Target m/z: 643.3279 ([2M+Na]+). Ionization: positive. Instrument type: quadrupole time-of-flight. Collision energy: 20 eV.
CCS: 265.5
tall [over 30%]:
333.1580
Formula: C19H22N2O2
